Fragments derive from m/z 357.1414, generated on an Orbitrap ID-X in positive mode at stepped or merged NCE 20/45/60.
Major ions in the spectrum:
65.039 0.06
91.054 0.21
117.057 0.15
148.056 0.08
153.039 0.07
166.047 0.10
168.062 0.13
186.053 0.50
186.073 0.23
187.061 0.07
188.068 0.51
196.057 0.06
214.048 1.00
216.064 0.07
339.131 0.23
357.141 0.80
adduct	[M+H]+
formula	C17H19F3N2O3
smiles	c1c(C(=O)N2CCCC(CC(=O)O)C2)cc(C2CC2)nc1C(F)(F)F
